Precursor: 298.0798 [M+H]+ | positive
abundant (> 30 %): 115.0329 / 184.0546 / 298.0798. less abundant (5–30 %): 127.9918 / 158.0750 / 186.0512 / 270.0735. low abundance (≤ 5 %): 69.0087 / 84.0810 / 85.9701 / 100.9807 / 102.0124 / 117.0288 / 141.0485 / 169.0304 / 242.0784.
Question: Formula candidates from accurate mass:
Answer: C11H15N5OS2 (+2.4 ppm), C10H11F4N3O3 (-3.8 ppm), C13H16ClN3OS (+7.6 ppm); 48 CHNOPSFCl formulas within 10 ppm
Question: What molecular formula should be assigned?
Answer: C11H15N5OS2
Question: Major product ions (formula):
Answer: 184.0546 C7H10N3OS+; 127.9918 C3H2N3OS+; 115.0329 C4H7N2S+
Question: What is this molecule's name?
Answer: N-(5-tert-butyl-1,3,4-thiadiazol-2-yl)-4-ethyl-1,2,3-thiadiazole-5-carboxamide
Question: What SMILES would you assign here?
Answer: CCc1nnsc1C(=O)Nc1nnc(C(C)(C)C)s1
Question: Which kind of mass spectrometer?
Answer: Bruker timsTOF Pro 2
Question: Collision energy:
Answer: stepped 20/40/60 eV
Question: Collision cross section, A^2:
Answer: 170.7
